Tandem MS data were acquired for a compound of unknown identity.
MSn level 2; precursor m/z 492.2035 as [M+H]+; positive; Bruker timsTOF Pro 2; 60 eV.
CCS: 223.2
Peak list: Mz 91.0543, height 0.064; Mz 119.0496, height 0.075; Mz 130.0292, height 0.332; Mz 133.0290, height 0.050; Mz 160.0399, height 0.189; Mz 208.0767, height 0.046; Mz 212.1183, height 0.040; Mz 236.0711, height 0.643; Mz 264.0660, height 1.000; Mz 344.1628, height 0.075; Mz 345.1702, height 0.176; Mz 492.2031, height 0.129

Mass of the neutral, [M+H]+ basis: 492.2035 - 1.0073 = 491.1962 Da
Even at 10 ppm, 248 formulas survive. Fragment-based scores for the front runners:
C20H27FN9O3P +0.8 ppm, 100%
C24H28F3N5OS -0.9 ppm, 100%
C29H25N5O3 +1.0 ppm, 100%
C26H26FN5O4 -1.3 ppm, 100%
C21H35ClFN5OS2 +1.4 ppm, 99%
Coverage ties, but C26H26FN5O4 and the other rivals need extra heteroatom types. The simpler C29H25N5O3 is right (+1.0 ppm; RDBE 20).
Key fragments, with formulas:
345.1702 C21H21N4O+, loss of C8H5NO2
264.0660 C16H10NO3+, loss of C13H16N4
236.0711 C15H10NO2+, loss of C14H16N4O
208.0767 C14H10NO+, loss of C15H16N4O2
160.0399 C9H6NO2+, loss of C20H20N4O
133.0290 C8H5O2+, loss of C21H21N5O
130.0292 C8H4NO+, loss of C21H22N4O2
119.0496 C8H7O+, loss of C21H19N5O2
91.0543 C7H7+, loss of C22H19N5O3; benzyl/tropylium
Fragments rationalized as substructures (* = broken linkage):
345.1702 *Cc1cccc(C(=O)Nc2cccc(-c3nnc4n3CCCCC4)c2)c1
264.0660 *C(=O)c1cccc(CN2C(=O)c3ccccc3C2=O)c1
236.0711 *c1cccc(CN2C(=O)c3ccccc3C2=O)c1
208.0767 *Cc1cccc(C(=O)Nc2cccc(*)c2)c1
Conclusion: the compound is O=C(Nc1cccc(-c2nnc3n2CCCCC3)c1)c1cccc(CN2C(=O)c3ccccc3C2=O)c1, formula C29H25N5O3.
